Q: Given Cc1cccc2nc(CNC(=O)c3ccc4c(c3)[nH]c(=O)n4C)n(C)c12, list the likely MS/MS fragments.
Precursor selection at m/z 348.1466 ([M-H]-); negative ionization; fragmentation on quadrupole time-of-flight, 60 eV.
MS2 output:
STRONG, above 30% of base peak:
146.049 / 132.033
MEDIUM, 5-30%:
172.052 [C9H6N3O-] / 157.028 / 131.025 [C7H3N2O-]
WEAK, below 5%:
145.077 [C9H9N2-] / 131.061 [C8H7N2-] / 300.089 [C17H10N5O-] / 117.046 [C7H5N2-]
CCS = 197.2
